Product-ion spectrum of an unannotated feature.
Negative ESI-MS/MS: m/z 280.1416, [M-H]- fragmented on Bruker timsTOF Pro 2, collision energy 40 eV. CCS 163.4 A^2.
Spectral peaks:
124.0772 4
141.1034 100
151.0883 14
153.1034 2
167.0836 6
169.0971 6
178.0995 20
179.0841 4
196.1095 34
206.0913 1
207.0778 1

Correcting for [M-H]-, the parent compound comes out at 280.1416 + 1.0073 = 281.1489 Da.
The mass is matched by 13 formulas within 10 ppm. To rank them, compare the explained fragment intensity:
C12H19N5O3 +0.3 ppm, 100%
C7H20ClN9O +3.4 ppm, 99%
C10H18F3N5O +9.0 ppm, 84%
C9H20FN5O4 -3.8 ppm, 82%
Most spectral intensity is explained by C12H19N5O3; it sits at +0.3 ppm with RDBE 6.
What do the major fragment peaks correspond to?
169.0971 C8H13N2O2-, loss of C4H5N3O
167.0836 C8H11N2O2-, loss of C4H7N3O
151.0883 C8H11N2O-, loss of C4H7N3O2
141.1034 C7H13N2O-, loss of C5H5N3O2
124.0772 C7H10NO-, loss of C5H8N4O2
Parts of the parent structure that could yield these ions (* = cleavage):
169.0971 *C(=O)NC1(C(N)=O)CCCCC1
167.0836 *C(=O)NC1(C(N)=O)CCCCC1
141.1034 *NC1(C(N)=O)CCCCC1
124.0772 *C1(C(N)=O)CCCCC1
Formula C12H19N5O3 - structure Cn1cnn(CC(=O)NC2(C(N)=O)CCCCC2)c1=O.
